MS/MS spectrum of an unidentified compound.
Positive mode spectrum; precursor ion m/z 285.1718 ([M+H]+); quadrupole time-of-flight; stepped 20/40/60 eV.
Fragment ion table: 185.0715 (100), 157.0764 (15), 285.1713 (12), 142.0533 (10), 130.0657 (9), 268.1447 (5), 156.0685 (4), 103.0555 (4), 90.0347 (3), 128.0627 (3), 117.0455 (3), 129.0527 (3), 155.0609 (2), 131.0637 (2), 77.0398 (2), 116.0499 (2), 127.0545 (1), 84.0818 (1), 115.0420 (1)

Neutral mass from [M+H]+: 285.1718 - 1.0073 = 284.1645 Da.
16 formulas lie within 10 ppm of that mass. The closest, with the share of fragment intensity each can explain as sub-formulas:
C16H20N4O +2.9 ppm, 94%
C8H24N6O3S +5.2 ppm, 83%
C11H20F4N4 +7.4 ppm, 63%
m/z 130.0657 fits C16H20N4O (as C9H8N+) and rules out C8H24N6O3S.
The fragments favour C16H20N4O (+2.9 ppm; RDBE 9).
Fragments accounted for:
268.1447 C16H18N3O+, loss of ammonia (H3N)
185.0715 C11H9N2O+, loss of C5H12N2
157.0764 C10H9N2+, loss of C6H12N2O
156.0685 C10H8N2+, loss of C6H13N2O
142.0533 C9H6N2+, loss of C7H15N2O
130.0657 C9H8N+, loss of C7H13N3O
90.0347 C6H4N+, loss of C10H17N3O
Bond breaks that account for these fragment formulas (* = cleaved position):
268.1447 *C1CCCN(C(=O)c2ccc(-n3cc(C)cn3)cc2)C1
185.0715 *C(=O)c1ccc(-n2cc(C)cn2)cc1
157.0764 *c1ccc(-n2cc(C)cn2)cc1
156.0685 *c1ccc(-n2cc(C)cn2)cc1
Structure: c1cc(-n2cc(C)cn2)ccc1C(=O)N1CCCC(N)C1 (C16H20N4O).
